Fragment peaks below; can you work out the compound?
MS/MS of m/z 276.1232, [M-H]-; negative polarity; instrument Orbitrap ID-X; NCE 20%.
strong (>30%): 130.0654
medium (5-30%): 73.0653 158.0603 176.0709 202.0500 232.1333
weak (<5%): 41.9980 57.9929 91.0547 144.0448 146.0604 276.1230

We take [M-H]-, so the intact neutral weighs 276.1232 + 1.0073 = 277.1305 Da.
Mass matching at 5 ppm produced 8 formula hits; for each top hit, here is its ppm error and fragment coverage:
C8H16FN7O3 +2.2 ppm, 95%
C6H18F3N7S +3.0 ppm, 67%
C15H19NO4 -3.4 ppm, 100%
Of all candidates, C15H19NO4 explains the product ions best (-3.4 ppm, RDBE 7).
How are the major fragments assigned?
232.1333 C14H18NO2-, loss of carbon dioxide (CO2)
202.0500 C11H8NO3-, loss of C4H10O
176.0709 C10H10NO2-, loss of C5H8O2 (Boc group as isobutene + CO2)
158.0603 C10H8NO-, loss of C5H10O3
146.0604 C9H8NO-, loss of C6H10O3
144.0448 C9H6NO-, loss of C6H12O3
130.0654 C9H8N-, loss of C6H10O4
73.0653 C4H9O-, loss of C11H9NO3
57.9929 CNO2-, loss of C14H18O2
Possible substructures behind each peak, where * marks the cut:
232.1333 *C1(NC(=O)OC(C)(C)C)CCc2ccccc21
202.0500 *C(=O)NC1(C(=O)O)CCc2ccccc21
176.0709 *NC1(C(=O)O)CCc2ccccc21
130.0654 *NC1(*)CCc2ccccc21
Confirmed: CC(C)(C)OC(=O)NC1(C(=O)O)CCc2ccccc21 (C15H19NO4).
Note: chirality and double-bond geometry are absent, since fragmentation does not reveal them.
